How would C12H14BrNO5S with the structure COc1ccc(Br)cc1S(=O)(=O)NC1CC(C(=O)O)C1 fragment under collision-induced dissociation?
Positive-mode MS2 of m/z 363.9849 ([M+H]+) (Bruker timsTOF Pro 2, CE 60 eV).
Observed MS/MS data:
Major (>30%): 154.9493 [C6H4Br+] / 78.0463 [C6H6+] / 76.0307 [C6H4+]. Moderate (5-30%): 169.9353 [C6H3BrO+] / 99.0446 [C5H7O2+] / 75.0227 [C6H3+].
